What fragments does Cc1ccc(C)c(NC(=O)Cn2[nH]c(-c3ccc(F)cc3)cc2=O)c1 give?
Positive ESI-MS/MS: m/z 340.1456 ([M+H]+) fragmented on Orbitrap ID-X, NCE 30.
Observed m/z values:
122.0960 17
163.0663 3
164.0503 4
191.0612 100
219.0564 25
